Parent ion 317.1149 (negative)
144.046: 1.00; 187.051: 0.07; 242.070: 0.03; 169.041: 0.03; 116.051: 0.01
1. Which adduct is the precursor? [M-H]-
2. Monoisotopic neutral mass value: 318.1216
3. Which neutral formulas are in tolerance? C16H24ClFOS (+0.4 ppm), C16H18N2O5 (+1.9 ppm), C13H25ClF2O2S (-3.2 ppm); 55 CHNOPSFCl formulas within 10 ppm
4. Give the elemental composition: C16H18N2O5
5. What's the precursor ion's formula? C16H17N2O5-
6. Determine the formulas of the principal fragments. 187.051 C10H7N2O2-; 144.046 C9H6NO-
7. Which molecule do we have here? 4-methoxy-3-methyl-3-[(1-oxo-1,2-dihydroisoquinolin-3-yl)formamido]butanoic acid
8. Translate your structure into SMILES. c1(C(=O)NC(C)(COC)CC(=O)O)cc2ccccc2c(=O)[nH]1
9. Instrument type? Bruker timsTOF Pro 2
10. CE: 40 eV
11. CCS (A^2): 177.3
